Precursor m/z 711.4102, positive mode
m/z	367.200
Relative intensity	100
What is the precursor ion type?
[2M+Na]+
Empirical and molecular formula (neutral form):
C20H28N2O3
MS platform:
Bruker timsTOF Pro 2
Energy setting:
20 eV
Collision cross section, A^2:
271.6
